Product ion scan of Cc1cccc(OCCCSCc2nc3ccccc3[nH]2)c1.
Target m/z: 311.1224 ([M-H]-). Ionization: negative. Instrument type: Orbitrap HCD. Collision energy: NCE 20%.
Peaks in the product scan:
mz_values = np.array([107.0493,203.0633,131.0605,163.0323,311.1204,169.0759])
intensity_values = np.array([100,18,11,6,6,3])
annotation = ["C7H7O-","C11H11N2S-","C8H7N2-","C8H7N2S-","C18H19N2OS-",""]
